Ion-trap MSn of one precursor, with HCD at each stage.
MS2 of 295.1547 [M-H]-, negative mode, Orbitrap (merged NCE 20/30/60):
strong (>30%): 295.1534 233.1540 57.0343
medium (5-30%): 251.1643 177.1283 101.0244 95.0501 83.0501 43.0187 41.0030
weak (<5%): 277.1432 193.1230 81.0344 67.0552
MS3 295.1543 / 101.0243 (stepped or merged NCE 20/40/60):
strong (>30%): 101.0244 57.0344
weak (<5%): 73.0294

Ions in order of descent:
C16H23O5-, minus C12H18O2 gives C4H5O3-
FORMULA: C16H24O5
SMILES: CC(=O)CCCC=CC1CC(O)CC1C(O)C=CC(=O)O
